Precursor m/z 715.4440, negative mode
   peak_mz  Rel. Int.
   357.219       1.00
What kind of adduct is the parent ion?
[2M-H]-
Which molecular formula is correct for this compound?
C21H30N2O3
What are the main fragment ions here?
357.219 C21H29N2O3-
MS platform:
Bruker timsTOF Pro 2
Energy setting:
20 eV
Collision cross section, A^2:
267.9
